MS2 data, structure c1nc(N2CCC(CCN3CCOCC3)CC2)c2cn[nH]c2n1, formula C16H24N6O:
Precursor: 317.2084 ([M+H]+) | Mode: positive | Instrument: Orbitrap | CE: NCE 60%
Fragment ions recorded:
big peaks [>30%]: 100.0757 [C5H10NO+] / 148.0619 [C6H6N5+] / 230.1406 [C12H16N5+]. mid-size peaks [5-30%]: 67.0542 [C5H7+] / 70.0651 [C4H8N+] / 95.0856 [C7H11+] / 136.0620 [C5H6N5+] / 162.0776 [C7H8N5+] / 174.0778 [C8H8N5+] / 182.1543 [C11H20NO+] / 188.0933 [C9H10N5+] / 202.1090 [C10H12N5+]. small peaks [<5%]: 55.0543 [C4H7+] / 56.0495 [C3H6N+] / 81.0699 [C6H9+] / 121.0510 [C5H5N4+] / 135.0542 / 149.0698 [C6H7N5+] / 160.0620 [C7H6N5+] / 161.0697 [C7H7N5+].
